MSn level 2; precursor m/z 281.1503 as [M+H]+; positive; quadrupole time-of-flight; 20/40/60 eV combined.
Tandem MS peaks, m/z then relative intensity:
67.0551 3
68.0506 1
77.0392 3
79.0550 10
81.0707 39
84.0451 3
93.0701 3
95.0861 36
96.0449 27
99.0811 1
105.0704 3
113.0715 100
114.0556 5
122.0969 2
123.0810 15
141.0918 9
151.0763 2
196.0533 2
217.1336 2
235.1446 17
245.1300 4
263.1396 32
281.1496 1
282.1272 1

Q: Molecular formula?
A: C14H20N2O4
Q: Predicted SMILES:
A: Cc1conc1CNC(=O)CC1CCC(C(=O)O)CC1
